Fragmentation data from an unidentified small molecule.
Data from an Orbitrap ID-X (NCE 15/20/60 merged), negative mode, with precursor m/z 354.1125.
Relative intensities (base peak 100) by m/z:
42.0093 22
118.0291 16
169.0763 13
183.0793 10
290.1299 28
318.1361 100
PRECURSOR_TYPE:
[M+Cl]-
Determine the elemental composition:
C18H17N5O
Structure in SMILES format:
COc1ccc(-n2nnnc2-c2c[nH]c3c(C)c(C)ccc23)cc1
Assigned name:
3-[1-(4-methoxyphenyl)-1H-tetraazol-5-yl]-6,7-dimethyl-1H-indole
